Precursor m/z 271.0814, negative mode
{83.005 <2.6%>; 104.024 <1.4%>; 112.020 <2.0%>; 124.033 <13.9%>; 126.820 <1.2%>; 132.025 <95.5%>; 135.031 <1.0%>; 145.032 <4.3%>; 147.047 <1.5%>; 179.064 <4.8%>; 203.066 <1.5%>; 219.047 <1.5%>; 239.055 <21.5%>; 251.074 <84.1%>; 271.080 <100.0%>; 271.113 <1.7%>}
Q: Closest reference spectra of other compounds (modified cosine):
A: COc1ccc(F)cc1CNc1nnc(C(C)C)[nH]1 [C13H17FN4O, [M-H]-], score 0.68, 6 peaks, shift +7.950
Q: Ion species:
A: [M-H]-
Q: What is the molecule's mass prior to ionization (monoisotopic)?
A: 272.0885
Q: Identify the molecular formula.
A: C11H11F3N4O
Q: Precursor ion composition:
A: C11H10F3N4O-
Q: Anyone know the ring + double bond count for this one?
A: 7
Q: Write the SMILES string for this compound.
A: COc1ccc(F)cc1CNc1nnc(C(F)F)[nH]1
Q: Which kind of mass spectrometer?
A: Bruker timsTOF Pro 2
Q: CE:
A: stepped 20/40/60 eV
Q: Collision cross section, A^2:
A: 176.7
